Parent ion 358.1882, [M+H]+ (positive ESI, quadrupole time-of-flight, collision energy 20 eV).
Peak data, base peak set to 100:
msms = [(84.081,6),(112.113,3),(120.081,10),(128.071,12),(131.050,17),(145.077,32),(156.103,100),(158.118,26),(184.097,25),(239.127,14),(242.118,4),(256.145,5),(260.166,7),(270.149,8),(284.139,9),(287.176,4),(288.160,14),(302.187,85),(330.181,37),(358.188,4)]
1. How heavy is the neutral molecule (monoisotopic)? 357.1801
2. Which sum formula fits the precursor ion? C18H24N5O3+
3. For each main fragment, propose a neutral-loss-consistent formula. 288.160 C17H22NO3+; 270.149 C17H20NO2+; 184.097 C9H14NO3+; 158.118 C8H16NO2+; 156.103 C8H14NO2+; 131.050 C9H7O+; 128.071 C6H10NO2+; 120.081 C8H10N+
4. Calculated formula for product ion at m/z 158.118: C8H16NO2+
5. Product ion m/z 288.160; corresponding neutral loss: CH2N4
6. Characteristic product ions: 84.081 = tetrahydropyridinium (piperidine type)
7. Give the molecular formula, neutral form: C18H23N5O3
8. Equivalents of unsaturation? 10
9. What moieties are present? ester, amide, benzene ring, piperidine
10. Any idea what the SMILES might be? CCOC(=O)C1CCCN(C(=O)C(Cc2ccccc2)n2cnnn2)C1
